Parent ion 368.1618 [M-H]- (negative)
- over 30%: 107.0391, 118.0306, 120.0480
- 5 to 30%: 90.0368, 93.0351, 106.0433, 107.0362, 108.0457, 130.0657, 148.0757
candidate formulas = C20H23N3O4 (+0.6 ppm), C17H27ClF3NO2 (+2.3 ppm), C17H24FN3O5 (-2.5 ppm), C15H32ClN3OS2 (+4.2 ppm), C18H28FN3S2 (-4.9 ppm); 66 CHNOPSFCl formulas within 10 ppm
formula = C20H23N3O4
fragments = 120.0480 C7H6NO-, 118.0306 C7H4NO-, 107.0391 C6H5NO-
smiles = O=C(CN1CCOc2ccccc21)NC1CCN(C(=O)c2ccco2)CC1
instrument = Bruker timsTOF Pro 2
collision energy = 60 eV
ccs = 193.4
